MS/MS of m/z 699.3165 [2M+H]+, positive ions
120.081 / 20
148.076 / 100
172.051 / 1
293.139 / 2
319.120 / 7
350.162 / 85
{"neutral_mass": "349.1539", "formula": "C19H19N5O2", "precursor_ion": "C38H39N10O4+", "fragments": "350.162 C19H20N5O2+, 148.076 C9H10NO+, 120.081 C8H10N+", "smiles": "n1cc(C(=O)N(C)Cc2ccc(C(=O)NC)cc2)nn1-c1ccccc1", "instrument": "Bruker timsTOF Pro 2", "collision_energy": "stepped 20/40/60 eV", "ccs": "252.3"}
